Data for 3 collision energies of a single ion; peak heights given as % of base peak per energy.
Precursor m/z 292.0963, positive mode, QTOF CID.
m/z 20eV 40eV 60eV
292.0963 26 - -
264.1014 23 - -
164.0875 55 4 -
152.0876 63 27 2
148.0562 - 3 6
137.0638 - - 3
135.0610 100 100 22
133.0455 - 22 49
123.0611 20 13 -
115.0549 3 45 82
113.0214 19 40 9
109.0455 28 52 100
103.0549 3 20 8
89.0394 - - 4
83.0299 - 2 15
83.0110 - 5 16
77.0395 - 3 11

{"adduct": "[M+H]+", "formula": "C13H13F4NO2", "smiles": "O=C(COCC(F)(F)F)NC1CC1c1ccc(F)cc1"}
